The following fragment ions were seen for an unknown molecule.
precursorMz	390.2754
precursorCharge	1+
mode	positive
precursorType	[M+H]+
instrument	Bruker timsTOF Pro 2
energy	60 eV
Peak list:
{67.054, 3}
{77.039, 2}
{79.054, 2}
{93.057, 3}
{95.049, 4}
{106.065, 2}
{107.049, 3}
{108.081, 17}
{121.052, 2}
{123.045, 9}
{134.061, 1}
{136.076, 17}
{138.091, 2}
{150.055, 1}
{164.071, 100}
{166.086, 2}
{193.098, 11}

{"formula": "C22H35N3O3", "groups": "amide; pyridine", "smiles": "CCc1cc(C(=O)N(CC(=O)NC)CC2CCC(C(C)C)CC2)cn(C)c1=O"}
